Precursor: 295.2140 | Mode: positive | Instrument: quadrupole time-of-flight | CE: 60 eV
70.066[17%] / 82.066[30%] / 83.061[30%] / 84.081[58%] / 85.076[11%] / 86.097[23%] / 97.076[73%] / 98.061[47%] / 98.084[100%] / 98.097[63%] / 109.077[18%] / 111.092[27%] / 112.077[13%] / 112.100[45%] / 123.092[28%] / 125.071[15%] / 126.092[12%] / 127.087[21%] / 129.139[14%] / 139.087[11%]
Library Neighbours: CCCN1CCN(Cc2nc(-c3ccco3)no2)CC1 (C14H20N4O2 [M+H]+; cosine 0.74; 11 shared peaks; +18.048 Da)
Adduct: [M+H]+
Candidate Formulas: C15H26N4O2 (+3.9 ppm), C12H30N4O2S (-7.6 ppm), C14H30O6 (+8.4 ppm), C20H26N2 (-9.8 ppm); 11 CHNOPSFCl formulas within 10 ppm
Formula: C15H26N4O2
Name: 1-(2-ethyl-4-methylpiperazin-1-yl)-2-[(1,3,5-trimethyl-1H-pyrazol-4-yl)oxy]ethan-1-one
Smiles: CCC1CN(C)CCN1C(=O)COc1c(C)nn(C)c1C
